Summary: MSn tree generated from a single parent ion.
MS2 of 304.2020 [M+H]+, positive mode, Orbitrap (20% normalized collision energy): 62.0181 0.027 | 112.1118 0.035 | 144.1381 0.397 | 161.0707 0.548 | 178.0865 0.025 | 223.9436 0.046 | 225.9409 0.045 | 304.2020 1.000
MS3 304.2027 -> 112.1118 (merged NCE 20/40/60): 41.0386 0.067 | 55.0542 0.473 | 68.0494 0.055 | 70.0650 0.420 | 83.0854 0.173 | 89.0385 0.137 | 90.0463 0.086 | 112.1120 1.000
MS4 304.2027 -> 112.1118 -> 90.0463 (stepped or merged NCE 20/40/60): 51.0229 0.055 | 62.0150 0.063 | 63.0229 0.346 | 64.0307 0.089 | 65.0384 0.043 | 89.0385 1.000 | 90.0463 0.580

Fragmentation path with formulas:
C17H26N3O2+ -(C10H12N2O2)-> C7H14N+ -(H8N)-> C7H6+
Q: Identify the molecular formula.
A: C17H25N3O2
Q: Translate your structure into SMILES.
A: COC1CCN(C(=O)Nc2cccc(C3CC3)n2)CC1(C)C
